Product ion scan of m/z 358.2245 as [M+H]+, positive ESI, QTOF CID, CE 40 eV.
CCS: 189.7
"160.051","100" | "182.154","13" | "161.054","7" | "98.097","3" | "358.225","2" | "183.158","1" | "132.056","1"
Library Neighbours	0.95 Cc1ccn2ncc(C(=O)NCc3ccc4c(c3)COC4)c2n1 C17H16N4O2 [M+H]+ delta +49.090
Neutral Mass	357.2165
Formula	C19H27N5O2
Groups	amide, tertiary amine, piperidine, pyrazole, pyrimidine
Smiles	Cc1ccn2ncc(C(=O)NCC3CCN(C4CCOCC4)CC3)c2n1
